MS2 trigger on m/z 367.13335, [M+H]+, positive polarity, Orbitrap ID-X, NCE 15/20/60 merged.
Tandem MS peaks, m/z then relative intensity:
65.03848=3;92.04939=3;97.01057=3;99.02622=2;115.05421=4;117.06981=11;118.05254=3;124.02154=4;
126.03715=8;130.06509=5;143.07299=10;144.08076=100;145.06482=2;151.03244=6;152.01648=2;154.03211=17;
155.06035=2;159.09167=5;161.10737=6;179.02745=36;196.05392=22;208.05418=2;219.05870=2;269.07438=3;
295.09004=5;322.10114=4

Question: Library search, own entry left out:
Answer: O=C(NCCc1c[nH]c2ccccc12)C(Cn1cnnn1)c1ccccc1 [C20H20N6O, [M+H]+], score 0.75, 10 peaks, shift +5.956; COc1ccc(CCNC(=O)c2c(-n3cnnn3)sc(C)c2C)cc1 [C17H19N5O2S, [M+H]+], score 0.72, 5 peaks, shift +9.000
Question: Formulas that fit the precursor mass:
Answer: C18H18N6OS (-0.6 ppm), C19H24Cl2N2O (-1.4 ppm), C14H24Cl2F4N2 (+2.2 ppm), C16H25Cl2FN2O2 (-4.5 ppm); 55 CHNOPSFCl formulas within 5 ppm
Question: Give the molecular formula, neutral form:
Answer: C18H18N6OS
Question: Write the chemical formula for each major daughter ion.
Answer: 154.03211 C7H8NOS+, 144.08076 C10H10N+, 143.07299 C10H9N+
Question: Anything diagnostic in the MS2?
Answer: 130.06509 = indolylmethyl (quinolinium)
Question: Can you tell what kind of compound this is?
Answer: Indoles
Question: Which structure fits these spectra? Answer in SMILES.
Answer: C(CNC(=O)c1c(-n2cnnn2)sc(C)c1C)c1c[nH]c2ccccc12
Question: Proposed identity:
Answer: N-[2-(1H-indol-3-yl)ethyl]-4,5-dimethyl-2-(1H-tetrazol-1-yl)thiophene-3-carboxamide
